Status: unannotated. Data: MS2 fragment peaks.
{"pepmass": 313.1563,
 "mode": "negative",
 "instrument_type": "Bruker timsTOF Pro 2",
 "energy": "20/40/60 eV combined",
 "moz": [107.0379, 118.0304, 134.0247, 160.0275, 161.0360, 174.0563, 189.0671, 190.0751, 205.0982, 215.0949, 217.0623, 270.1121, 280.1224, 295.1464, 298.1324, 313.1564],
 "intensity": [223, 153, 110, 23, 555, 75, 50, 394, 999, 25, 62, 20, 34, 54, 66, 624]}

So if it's [M-H]-, the molecule itself is 313.1563 + 1.0073 = 314.1636 Da.
Tolerance 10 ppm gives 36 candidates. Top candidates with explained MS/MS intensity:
C18H22N2O3 +1.7 ppm, 99%
C13H23ClN6O +4.4 ppm, 98%
C12H23N6O2P +5.0 ppm, 98%
C11H19FN8O2 +6.6 ppm, 95%
Rather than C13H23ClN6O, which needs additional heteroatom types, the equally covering C18H22N2O3 is selected (+1.7 ppm, RDBE 9).
Interpretation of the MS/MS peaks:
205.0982 C11H13N2O2-, loss of C7H8O
190.0751 C10H10N2O2-, loss of C8H11O
161.0360 C8H5N2O2-, loss of C10H16O
118.0304 C7H4NO-, loss of C11H17NO2
107.0379 C6H5NO-, loss of C12H16NO2
Fragment-to-structure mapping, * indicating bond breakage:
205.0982 *Nc1ccc(OC)cc1C(=O)NC1CC1
190.0751 *Nc1ccc(O*)cc1C(=O)NC1CC1
161.0360 *NC(=O)c1cc(OC)ccc1N*
118.0304 *Nc1ccc(OC)cc1*
Which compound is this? 2-[2-(cyclopent-2-en-1-yl)acetamido]-N-cyclopropyl-5-methoxybenzamide, C18H22N2O3, SMILES COc1ccc(NC(=O)CC2C=CCC2)c(C(=O)NC2CC2)c1.
